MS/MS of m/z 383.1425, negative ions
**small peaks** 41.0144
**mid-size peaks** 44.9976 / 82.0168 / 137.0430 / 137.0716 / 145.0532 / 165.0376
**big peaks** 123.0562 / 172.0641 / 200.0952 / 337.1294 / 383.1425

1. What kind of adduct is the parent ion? [M-H]-
2. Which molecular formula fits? C21H24N2O3S
3. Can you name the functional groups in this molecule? lactam; aniline nitrogen; sulfonamide; benzene ring
4. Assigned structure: C1(=O)C(C)c2cc(NS(=O)(=O)c3c(C)cc(C)cc3C)cc3c2N1CCC3
5. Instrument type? Orbitrap ID-X, MSn scans merged into one pseudo-MS2
6. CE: stepped or merged NCE 20/40/60
